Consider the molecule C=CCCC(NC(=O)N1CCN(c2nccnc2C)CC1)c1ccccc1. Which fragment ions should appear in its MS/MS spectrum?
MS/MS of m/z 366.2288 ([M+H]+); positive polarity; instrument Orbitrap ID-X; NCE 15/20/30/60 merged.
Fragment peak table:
[67.0540, 10] "C5H7+",
[70.0648, 3] "C4H8N+",
[91.0539, 63] "C7H7+",
[93.0444, 5] "C5H5N2+",
[95.0601, 7] "C5H7N2+",
[96.0679, 4] "C5H8N2+",
[109.0757, 8] "C6H9N2+",
[130.0649, 3] "C9H8N+",
[134.0711, 2] "C7H8N3+",
[136.0866, 67] "C7H10N3+",
[145.1011, 17] "C11H13+",
[162.1024, 3] "C9H12N3+",
[163.0975, 3] "C8H11N4+",
[179.1291, 100] "C9H15N4+",
[193.0407, 2],
[205.1083, 16] "C10H13N4O+",
[222.1353, 12] "C10H16N5O+",
[366.2293, 2] "C21H28N5O+"
